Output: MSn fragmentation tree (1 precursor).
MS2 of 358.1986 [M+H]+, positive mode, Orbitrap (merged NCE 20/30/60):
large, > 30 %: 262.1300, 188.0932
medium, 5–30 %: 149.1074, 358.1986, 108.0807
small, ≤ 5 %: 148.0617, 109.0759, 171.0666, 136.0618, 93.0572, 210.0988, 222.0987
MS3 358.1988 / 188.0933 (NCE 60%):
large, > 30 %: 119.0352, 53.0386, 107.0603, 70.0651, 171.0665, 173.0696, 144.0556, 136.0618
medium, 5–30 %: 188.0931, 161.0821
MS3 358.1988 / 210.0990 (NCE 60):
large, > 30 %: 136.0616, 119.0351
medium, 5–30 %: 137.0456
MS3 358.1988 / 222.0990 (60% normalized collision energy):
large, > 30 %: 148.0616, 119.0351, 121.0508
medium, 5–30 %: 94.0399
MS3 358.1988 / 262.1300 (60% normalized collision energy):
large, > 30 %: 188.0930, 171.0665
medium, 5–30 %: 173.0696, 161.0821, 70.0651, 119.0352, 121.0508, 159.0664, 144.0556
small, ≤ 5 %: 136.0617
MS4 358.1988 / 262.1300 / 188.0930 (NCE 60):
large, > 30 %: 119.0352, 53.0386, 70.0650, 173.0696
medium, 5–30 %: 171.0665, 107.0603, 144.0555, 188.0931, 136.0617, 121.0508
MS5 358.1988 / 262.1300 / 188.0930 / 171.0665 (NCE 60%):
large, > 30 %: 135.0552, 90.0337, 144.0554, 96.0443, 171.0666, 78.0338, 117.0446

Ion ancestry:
C17H24N7O2+, minus C8H14N2O2 gives C9H10N5+
C17H24N7O2+, minus C9H12N2 gives C8H12N5O2+
C17H24N7O2+, minus C8H12N2 gives C9H12N5O2+
C17H24N7O2+, minus C5H8N2 gives C12H16N5O2+, minus C3H6O2 gives C9H10N5+, minus H3N gives C9H7N4+
{"formula": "C17H23N7O2", "smiles": "Cc1n[nH]c(C)c1C1CCCN1c1ncnc2c1ncn2C(CO)CO"}
